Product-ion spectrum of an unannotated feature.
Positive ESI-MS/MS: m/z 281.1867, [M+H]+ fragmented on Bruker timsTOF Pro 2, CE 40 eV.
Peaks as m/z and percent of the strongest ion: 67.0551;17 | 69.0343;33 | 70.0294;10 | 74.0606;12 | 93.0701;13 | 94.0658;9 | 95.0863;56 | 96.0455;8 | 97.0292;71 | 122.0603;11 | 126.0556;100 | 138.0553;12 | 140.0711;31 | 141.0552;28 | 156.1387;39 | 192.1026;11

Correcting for [M+H]+, the parent compound comes out at 281.1867 - 1.0073 = 280.1794 Da.
For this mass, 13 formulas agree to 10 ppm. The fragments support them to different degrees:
C8H24N8OS +0.2 ppm, 54%
C15H24N2O3 +2.6 ppm, 100%
C10H25ClN6O +5.7 ppm, 50%
C9H25N6O2P +6.3 ppm, 45%
C8H21FN8O2 +8.1 ppm, 40%
Looks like C15H24N2O3 is the answer: fragments fit, +2.6 ppm, RDBE 5.
Fragment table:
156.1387 C9H18NO+, loss of C6H7NO2
140.0711 C7H10NO2+, loss of C8H15NO
138.0553 C7H8NO2+, loss of C8H17NO
126.0556 C6H8NO2+, loss of C9H17NO
97.0292 C5H5O2+, loss of C10H20N2O
95.0863 C7H11+, loss of C8H14N2O3
93.0701 C7H9+, loss of C8H16N2O3
69.0343 C4H5O+, loss of C11H20N2O2
67.0551 C5H7+, loss of C10H18N2O3
Interpreted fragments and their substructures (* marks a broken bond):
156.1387 *N1CCOCC(C2CCC2)C1
126.0556 *C(=O)C1(C(=O)NC)CC1
97.0292 *C(=O)C1(C(*)=O)CC1
95.0863 *CC(C*)C1CCC1
The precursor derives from 1-(6-cyclobutyl-1,4-oxazepane-4-carbonyl)-N-methylcyclopropane-1-carboxamide (C15H24N2O3), SMILES CNC(=O)C1(C(=O)N2CCOCC(C3CCC3)C2)CC1.
